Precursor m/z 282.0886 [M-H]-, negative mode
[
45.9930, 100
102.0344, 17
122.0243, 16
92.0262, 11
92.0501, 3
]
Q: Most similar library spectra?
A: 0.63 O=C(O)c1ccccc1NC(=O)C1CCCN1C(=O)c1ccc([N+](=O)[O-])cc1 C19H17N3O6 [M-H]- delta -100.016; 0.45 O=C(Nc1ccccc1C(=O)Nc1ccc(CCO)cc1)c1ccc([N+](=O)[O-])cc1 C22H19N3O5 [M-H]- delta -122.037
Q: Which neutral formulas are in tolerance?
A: C7H15ClFN7O2 (-0.4 ppm), C15H13N3O3 (+0.7 ppm), C7H14F5N3O3 (+1.2 ppm), C10H16F3N3OS (-2.6 ppm), C9H19Cl2N5O (-2.8 ppm); 13 CHNOPSFCl formulas within 5 ppm
Q: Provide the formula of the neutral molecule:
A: C15H13N3O3
Q: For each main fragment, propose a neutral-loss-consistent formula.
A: 122.0243 C6H4NO2-; 102.0344 C7H4N-; 45.9930 NO2-
Q: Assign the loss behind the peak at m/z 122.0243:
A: C9H8N2O
Q: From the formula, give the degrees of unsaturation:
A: 11
Q: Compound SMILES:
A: c1ccc2c(c1)C(=O)N(C)C(c1ccc([N+](=O)[O-])cc1)N2
Q: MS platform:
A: Orbitrap ID-X
Q: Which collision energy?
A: NCE 60
